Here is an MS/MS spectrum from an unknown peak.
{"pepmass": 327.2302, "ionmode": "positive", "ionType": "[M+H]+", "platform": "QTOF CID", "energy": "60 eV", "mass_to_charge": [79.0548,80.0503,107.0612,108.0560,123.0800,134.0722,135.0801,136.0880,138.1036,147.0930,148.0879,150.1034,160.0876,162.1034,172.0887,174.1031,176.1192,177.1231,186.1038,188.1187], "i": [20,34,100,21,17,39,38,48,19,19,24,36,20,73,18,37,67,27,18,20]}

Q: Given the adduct [M+H]+, what is the neutral mass? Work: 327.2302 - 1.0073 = 326.2229 Da.
The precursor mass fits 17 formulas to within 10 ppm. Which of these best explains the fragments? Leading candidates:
C15H27FN6O -0.4 ppm, 82%
C18H26N6 +3.2 ppm, 96%
C15H30N6S -7.2 ppm, 80%
C17H30N2O4 +7.3 ppm, 81%
In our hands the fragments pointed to C18H26N6: +3.2 ppm, RDBE 9.
Which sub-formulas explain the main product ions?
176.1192 C10H14N3+, loss of C8H13N3
174.1031 C10H12N3+, loss of C8H15N3
162.1034 C9H12N3+, loss of C9H15N3
136.0880 C7H10N3+, loss of C11H17N3
135.0801 C7H9N3+, loss of C11H18N3
134.0722 C7H8N3+, loss of C11H19N3
107.0612 C6H7N2+, loss of C12H20N4
Q: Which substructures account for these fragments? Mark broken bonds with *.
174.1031 *C1CN(c2nc(C)cnc2C)CC1*
107.0612 *c1nc(C)cnc1C
These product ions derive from Cc1cnc(C)c(N2CC(c3nc(C(C)C)n[nH]3)C(C3CC3)C2)n1, molecular formula C18H26N6.
